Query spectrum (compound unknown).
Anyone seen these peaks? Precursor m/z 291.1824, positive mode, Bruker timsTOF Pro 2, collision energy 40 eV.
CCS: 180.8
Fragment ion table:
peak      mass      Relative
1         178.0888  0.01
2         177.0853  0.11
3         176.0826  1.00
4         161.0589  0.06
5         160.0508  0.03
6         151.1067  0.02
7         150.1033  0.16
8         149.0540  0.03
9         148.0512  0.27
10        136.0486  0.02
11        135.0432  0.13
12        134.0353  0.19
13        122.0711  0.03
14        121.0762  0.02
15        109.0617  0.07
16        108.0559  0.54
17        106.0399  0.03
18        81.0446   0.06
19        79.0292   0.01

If [M+H]+ is correct, the neutral compound is 291.1824 - 1.0073 = 290.1751 Da.
12 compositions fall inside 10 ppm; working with C15H22N4O2 (+2.9 ppm; RDBE 7).
Given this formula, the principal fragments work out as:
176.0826 C9H10N3O+, loss of C6H13NO
160.0508 C8H6N3O+, loss of C7H17NO
150.1033 C8H12N3+, loss of C7H11NO2
148.0512 C7H6N3O+, loss of C8H17NO
134.0353 C6H4N3O+, loss of C9H19NO
108.0559 C5H6N3+, loss of C10H17NO2
81.0446 C4H5N2+, loss of C11H18N2O2
Matched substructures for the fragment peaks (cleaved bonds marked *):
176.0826 *C(=O)Nc1cnc(CC2CC2)nc1
150.1033 *Nc1cnc(CC2CC2)nc1
134.0353 *Cc1ncc(NC(*)=O)cn1
108.0559 *Cc1ncc(N*)cn1
Best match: CCOC1CC(NC(=O)Nc2cnc(CC3CC3)nc2)C1 [C15H22N4O2]
